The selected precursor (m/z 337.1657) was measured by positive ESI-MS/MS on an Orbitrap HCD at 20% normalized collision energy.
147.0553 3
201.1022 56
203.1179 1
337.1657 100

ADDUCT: [M+H]+
FORMULA: C19H20N4O2
SMILES: c1(N2CCC(COc3ccc(C4CC4)nn3)C2)nc2ccccc2o1
